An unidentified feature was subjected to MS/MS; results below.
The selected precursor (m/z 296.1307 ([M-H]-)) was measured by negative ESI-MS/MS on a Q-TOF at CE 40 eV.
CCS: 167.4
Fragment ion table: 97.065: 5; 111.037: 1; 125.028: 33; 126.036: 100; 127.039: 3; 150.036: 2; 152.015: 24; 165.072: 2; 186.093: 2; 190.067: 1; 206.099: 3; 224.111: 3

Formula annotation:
C15H20FNO4
Structure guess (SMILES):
c1c(F)ccc(NC(=O)CC(C)(C)CC(=O)O)c1OCC
